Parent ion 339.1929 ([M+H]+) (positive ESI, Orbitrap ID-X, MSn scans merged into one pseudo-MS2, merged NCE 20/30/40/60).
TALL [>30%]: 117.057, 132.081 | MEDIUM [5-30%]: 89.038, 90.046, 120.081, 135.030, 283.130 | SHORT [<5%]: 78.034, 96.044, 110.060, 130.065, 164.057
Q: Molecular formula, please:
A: C18H22N6O
Q: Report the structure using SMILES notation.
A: CC(C)(C)n1ncc2c(=O)[nH]c(N3CCC(c4ccccn4)C3)nc21
